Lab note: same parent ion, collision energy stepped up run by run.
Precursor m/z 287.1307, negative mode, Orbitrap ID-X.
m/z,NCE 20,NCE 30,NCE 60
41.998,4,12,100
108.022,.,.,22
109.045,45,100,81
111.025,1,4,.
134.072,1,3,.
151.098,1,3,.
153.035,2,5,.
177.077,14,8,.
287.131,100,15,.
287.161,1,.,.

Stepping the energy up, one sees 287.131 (C15H16FN4O-) lose its lead to 41.998 (CNO-).
Precursor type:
[M-H]-
Major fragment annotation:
177.077 C8H9N4O-; 109.045 C7H6F-; 41.998 CNO-
Formula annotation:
C15H17FN4O
Propose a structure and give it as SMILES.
C1CC(NC(=O)Cc2ccc(F)cc2)Cn2nc(C)nc21
